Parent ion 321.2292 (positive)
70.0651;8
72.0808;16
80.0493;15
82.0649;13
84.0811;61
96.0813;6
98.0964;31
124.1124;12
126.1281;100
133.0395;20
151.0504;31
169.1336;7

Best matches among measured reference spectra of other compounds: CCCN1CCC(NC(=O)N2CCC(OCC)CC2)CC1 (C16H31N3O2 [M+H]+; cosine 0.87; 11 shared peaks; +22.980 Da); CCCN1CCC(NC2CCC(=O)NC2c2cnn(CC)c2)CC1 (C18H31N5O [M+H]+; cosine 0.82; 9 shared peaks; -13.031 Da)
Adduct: [M+H]+
Based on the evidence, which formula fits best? C17H28N4O2
Precursor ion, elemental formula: C17H29N4O2+
Which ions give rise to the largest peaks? 151.0504 C7H7N2O2+, 126.1281 C8H16N+, 84.0811 C5H10N+
Substructure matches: tertiary amine; urea; pyridine; piperidine
Proposed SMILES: CCCN1CCC(NC(=O)NCc2ccnc(OCC)c2)CC1
MS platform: Bruker timsTOF Pro 2
CE: 60 eV
CCS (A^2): 181.2
